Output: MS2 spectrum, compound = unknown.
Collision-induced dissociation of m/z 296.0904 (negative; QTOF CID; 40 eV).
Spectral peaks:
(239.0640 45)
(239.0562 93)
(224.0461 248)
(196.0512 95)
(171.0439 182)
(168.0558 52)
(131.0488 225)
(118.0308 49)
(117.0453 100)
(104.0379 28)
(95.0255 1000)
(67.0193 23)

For [M-H]- the neutral molecule weighs 296.0904 + 1.0073 = 297.0977.
39 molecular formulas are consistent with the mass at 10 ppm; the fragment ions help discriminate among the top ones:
C13H11N7O2 +0.9 ppm, 98%
C13H19N3OS2 +2.4 ppm, 91%
C10H12FN7O3 -3.0 ppm, 98%
C11H16N5O3P -4.7 ppm, 93%
C8H11F4N7O +5.2 ppm, 100%
Tied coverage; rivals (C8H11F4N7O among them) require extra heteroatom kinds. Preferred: C13H11N7O2, +0.9 ppm, RDBE 12.
Main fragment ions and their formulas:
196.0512 C11H6N3O-, loss of C2H4N4O
168.0558 C10H6N3-, loss of C3H4N4O2
118.0308 C7H4NO-, loss of C6H6N6O
95.0255 C4H3N2O-, loss of C9H7N5O
Substructures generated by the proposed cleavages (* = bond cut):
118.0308 *C(=O)Nc1cccc(*)c1
95.0255 *c1ccc(=O)[nH]n1
Final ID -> Cn1nnnc1-c1cccc(NC(=O)c2ccc(=O)[nH]n2)c1 | C13H11N7O2
